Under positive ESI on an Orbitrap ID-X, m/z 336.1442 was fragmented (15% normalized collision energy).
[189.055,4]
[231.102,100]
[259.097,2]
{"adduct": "[M+NH4]+", "neutral_mass": "318.1103", "formula": "C17H18O6", "fragments": "231.102 C14H15O3+, 189.055 C11H9O3+", "class": "Phenylpropanoids and polyketides / Coumarins and derivatives", "name": "Hainanmurpanin", "smiles": "COc1ccc2ccc(=O)oc2c1C(OC(C)=O)C(=O)C(C)C", "main_family": "Rutaceae"}
